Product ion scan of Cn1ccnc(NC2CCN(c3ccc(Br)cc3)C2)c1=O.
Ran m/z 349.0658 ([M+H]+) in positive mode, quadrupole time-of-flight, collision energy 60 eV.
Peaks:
S [above 30% of base peak]: 104.0499 [C7H6N+] 105.0571 [C7H7N+] 117.0575 [C8H7N+] 130.0653 [C9H8N+] 143.0736 [C10H9N+] 144.0810 [C10H10N+] 150.0664 [C7H8N3O+] 154.9494 [C6H4Br+] 181.9606 [C7H5BrN+] 183.9760 [C7H7BrN+]. M [5-30%]: 77.0388 [C6H5+] 125.0583 [C5H7N3O+] 126.0659 [C5H8N3O+] 221.9917 [C10H9BrN+] 224.0074 [C10H11BrN+].
CCS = 174.4
